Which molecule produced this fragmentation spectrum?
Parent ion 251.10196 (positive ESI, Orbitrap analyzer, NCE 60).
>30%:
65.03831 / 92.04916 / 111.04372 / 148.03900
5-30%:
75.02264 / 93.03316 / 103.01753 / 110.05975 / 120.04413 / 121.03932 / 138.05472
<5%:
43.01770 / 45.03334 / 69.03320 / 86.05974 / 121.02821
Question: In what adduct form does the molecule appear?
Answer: [M+H]+
Question: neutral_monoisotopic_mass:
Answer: 250.0954
Question: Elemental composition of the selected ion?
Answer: C12H15N2O4+
Question: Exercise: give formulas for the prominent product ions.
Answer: 148.03900 C8H6NO2+; 120.04413 C7H6NO+; 103.01753 C7H3O+; 92.04916 C6H6N+; 86.05974 C4H8NO+; 75.02264 C6H3+
Question: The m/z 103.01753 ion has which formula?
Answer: C7H3O+
Question: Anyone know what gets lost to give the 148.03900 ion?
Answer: C4H9NO2
Question: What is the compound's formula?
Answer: C12H14N2O4
Question: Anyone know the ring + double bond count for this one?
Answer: 7
Question: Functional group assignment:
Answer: carboxylic acid, amide, benzene ring
Question: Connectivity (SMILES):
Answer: NC(=O)c1cccc(C(=O)NCCCC(=O)O)c1
